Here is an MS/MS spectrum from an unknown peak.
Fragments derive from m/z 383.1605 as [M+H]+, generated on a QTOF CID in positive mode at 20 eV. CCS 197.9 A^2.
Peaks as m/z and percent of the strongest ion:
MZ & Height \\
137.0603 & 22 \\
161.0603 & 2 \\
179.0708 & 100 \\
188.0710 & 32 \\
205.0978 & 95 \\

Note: [M+H]+ assumed; M = 383.1605 - 1.0073 = 382.1532 Da.
Elemental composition C21H22N2O5 (+0.9 ppm, RDBE 12), picked from 110 formulas within 10 ppm.
Fragment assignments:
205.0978 C11H13N2O2+, loss of C10H10O3
188.0710 C11H10NO2+, loss of C10H13NO3
179.0708 C10H11O3+, loss of C11H12N2O2
137.0603 C8H9O2+, loss of C13H14N2O3
Structure: COc1ccc(C(CC(=O)O)NC(=O)c2ccc3c(c2)CCN3C(C)=O)cc1 (C21H22N2O5).
Exact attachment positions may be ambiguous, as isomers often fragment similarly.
